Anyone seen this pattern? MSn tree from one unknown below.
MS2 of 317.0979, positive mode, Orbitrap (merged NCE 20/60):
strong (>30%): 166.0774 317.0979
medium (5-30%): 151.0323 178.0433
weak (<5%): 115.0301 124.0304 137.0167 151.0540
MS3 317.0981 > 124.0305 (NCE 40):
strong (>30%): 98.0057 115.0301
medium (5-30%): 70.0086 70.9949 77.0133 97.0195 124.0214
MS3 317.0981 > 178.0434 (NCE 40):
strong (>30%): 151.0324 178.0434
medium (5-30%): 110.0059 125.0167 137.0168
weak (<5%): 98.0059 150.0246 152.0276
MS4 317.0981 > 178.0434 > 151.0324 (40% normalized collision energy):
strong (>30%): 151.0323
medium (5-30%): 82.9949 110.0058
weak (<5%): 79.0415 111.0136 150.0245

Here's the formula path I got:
C14H14FN6S+ -(C9H11N3S)-> C5H3FN3+
C14H14FN6S+ -(C6H6FN3)-> C8H8N3S+ -(CHN)-> C7H7N2S+
ADDUCT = [M+H]+
FORMULA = C14H13FN6S
SMILES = Fc1cnc(N2CCN(c3nc4cnccc4s3)CC2)nc1
